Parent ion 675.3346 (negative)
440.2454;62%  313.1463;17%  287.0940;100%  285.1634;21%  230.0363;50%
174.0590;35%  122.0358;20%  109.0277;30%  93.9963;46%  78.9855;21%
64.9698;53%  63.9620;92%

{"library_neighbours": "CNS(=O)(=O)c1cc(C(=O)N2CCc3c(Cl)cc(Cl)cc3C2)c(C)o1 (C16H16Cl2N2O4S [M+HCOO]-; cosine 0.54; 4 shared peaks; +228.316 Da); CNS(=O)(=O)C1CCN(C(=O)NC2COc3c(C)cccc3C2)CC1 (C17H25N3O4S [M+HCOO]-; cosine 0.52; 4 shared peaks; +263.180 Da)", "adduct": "[M+HCOO]-", "formula": "C32H47FN6O4S", "groups": "amide, tertiary amine, sulfonamide, benzene ring, piperidine, pyrimidine, aryl fluoride", "smiles": "CC(C)N(C(=O)c1cc(F)ccc1Oc1cncnc1N1CC2(CCN(CC3CCC(NS(C)(=O)=O)CC3)CC2)C1)C(C)C", "instrument": "Orbitrap ID-X", "collision_energy": "NCE 60"}
